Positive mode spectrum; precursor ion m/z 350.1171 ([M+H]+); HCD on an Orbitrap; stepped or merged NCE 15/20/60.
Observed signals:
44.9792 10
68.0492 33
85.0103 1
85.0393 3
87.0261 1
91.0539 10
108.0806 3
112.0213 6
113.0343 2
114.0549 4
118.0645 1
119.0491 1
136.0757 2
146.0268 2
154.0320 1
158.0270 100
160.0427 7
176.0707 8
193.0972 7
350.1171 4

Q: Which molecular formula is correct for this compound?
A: C16H19N3O4S
Q: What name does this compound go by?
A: cephradine
Q: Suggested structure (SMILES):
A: CC1=C(C(=O)O)N2C(=O)C(NC(=O)C(N)C3=CCC=CC3)C2SC1
